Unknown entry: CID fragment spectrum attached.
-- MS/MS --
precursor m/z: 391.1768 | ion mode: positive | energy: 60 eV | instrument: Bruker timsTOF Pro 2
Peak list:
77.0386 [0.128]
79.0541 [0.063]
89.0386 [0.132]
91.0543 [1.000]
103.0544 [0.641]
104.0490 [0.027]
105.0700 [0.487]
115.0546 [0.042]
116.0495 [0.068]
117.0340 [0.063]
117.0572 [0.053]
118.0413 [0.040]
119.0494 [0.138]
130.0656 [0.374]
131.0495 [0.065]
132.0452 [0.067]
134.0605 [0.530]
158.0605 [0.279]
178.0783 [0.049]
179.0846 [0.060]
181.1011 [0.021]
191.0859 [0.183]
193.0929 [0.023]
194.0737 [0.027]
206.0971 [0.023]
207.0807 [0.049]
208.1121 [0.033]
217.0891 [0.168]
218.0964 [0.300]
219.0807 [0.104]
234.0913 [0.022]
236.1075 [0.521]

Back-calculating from [M+H]+, 391.1768 - 1.0073 yields a neutral mass of 390.1695 Da.
109 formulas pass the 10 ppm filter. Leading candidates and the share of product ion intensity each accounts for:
C13H24FN8O3P +0.6 ppm, 99%
C22H22N4O3 +0.9 ppm, 99%
C16H23N8O2P +3.5 ppm, 99%
Coverage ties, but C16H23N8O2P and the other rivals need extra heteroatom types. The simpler C22H22N4O3 is right (+0.9 ppm; RDBE 14).
Proposed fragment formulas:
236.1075 C16H14NO+, loss of C6H9N3O2
218.0964 C16H12N+, loss of C6H11N3O3
134.0605 C8H8NO+, loss of C14H15N3O2
130.0656 C9H8N+, loss of C13H15N3O3
105.0700 C8H9+, loss of C14H14N4O3
103.0544 C8H7+, loss of C14H16N4O3
91.0543 C7H7+, loss of C15H16N4O3; benzyl/tropylium
Bond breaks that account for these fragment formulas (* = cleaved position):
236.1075 *C(Cc1ccccc1)N1Cc2ccccc2C1=O
134.0605 *N1Cc2ccccc2C1=O
105.0700 *C(*)Cc1ccccc1
103.0544 *C(*)Cc1ccccc1
Compound: Cc1noc(C(C)NC(=O)C(Cc2ccccc2)N2Cc3ccccc3C2=O)n1; Formula: C22H22N4O3
